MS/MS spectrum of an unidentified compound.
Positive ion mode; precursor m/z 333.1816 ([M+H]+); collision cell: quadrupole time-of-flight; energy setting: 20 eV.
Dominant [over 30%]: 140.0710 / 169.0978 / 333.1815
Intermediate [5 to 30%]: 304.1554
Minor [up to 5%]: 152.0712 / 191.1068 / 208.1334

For [M+H]+ the neutral molecule weighs 333.1816 - 1.0073 = 332.1743.
Of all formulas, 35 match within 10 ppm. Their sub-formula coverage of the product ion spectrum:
C11H24N8O2S +0.1 ppm, 97%
C18H24N2O4 +2.2 ppm, 97%
C13H25ClN6O2 +4.7 ppm, 94%
C12H25N6O3P +5.3 ppm, 94%
C11H21FN8O3 +6.8 ppm, 94%
Result: C18H24N2O4 (+2.2 ppm, RDBE 8). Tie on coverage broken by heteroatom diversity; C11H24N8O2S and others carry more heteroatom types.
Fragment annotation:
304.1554 C17H22NO4+, loss of CH3N
169.0978 C8H13N2O2+, loss of C10H12O2
152.0712 C8H10NO2+, loss of C10H15NO2
140.0710 C7H10NO2+, loss of C11H15NO2
The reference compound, CC1(C)Cc2cccc(OCCNC(=O)C3CCC(=O)NC3)c2O1, has the formula C18H24N2O4.
